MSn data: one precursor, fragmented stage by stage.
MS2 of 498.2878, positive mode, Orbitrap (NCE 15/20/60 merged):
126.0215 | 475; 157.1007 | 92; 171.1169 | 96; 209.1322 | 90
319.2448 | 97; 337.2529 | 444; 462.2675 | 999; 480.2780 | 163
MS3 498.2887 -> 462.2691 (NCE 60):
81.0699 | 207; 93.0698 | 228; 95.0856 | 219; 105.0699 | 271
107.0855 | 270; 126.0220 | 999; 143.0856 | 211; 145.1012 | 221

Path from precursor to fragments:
C26H44NO6S+ -(H4O2)-> C26H40NO4S+
- Precursor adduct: [M+H-H2O]+
- Formula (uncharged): C26H45NO7S
- Name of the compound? Taurocholic acid
- Annotated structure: CC(CCC(=O)NCCS(=O)(=O)O)C1CCC2C3C(O)CC4CC(O)CCC4(C)C3CC(O)C12C
